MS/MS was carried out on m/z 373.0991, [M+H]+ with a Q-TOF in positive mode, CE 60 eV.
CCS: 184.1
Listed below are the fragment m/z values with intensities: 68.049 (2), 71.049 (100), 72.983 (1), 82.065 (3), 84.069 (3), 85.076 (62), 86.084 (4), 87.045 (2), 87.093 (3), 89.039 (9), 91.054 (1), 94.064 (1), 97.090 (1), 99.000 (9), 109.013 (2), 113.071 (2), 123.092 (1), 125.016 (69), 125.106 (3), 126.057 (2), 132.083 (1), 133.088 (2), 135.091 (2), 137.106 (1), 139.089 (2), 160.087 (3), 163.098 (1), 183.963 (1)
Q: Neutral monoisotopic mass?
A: 372.0911
Q: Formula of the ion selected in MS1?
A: C16H22ClN2O4S+
Q: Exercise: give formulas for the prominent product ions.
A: 125.016 C7H6Cl+, 85.076 C4H9N2+, 71.049 C4H7O+
Q: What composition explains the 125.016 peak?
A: C7H6Cl+
Q: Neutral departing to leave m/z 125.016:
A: C9H16N2O4S
Q: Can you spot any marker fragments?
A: 125.016 = chlorobenzyl
Q: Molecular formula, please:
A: C16H21ClN2O4S
Q: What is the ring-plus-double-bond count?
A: 7
Q: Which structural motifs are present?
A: amide, sulfonamide, benzene ring, piperazine, aryl chloride
Q: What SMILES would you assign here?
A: C1CCC(C(=O)N2CCN(S(=O)(=O)c3cc(Cl)ccc3C)CC2)O1
